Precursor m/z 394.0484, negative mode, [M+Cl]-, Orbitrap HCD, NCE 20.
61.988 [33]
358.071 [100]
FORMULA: C16H14ClN5O3
RDBE: 12
SMILES: c1(Cl)ccc(C(=O)Nc2ccc(C(N)=O)nc2)cc1N1CCNC1=O
